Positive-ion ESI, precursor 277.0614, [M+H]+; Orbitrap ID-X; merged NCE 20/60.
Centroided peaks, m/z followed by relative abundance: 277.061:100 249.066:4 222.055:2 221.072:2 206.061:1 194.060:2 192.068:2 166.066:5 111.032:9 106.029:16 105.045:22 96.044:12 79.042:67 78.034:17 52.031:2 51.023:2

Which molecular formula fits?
C16H8N2O3
Propose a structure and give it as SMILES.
O=C1c2ccccc2C(=O)c2oc(-c3cccnc3)nc21
Name:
SJB3-019A
